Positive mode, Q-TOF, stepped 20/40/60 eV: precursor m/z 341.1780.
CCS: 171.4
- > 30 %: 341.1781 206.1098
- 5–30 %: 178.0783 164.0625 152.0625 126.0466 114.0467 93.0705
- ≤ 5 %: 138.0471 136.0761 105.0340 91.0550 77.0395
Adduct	[M+H]+
Neutral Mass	340.1699
Precursor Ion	C19H22FN4O+
Fragments	206.1098 C11H13FN3+, 178.0783 C9H9FN3+, 164.0625 C8H7FN3+, 126.0466 C5H5FN3+, 114.0467 C4H5FN3+
Diagnostic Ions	105.0340 = benzoyl
Formula	C19H21FN4O
Rdbe	11
Groups	amide; aniline nitrogen; benzene ring; piperidine; pyrrolidine; pyrimidine; aryl fluoride
Smiles	CN(C(=O)c1ccccc1)C1CC2CCC(C1)N2c1ncc(F)cn1
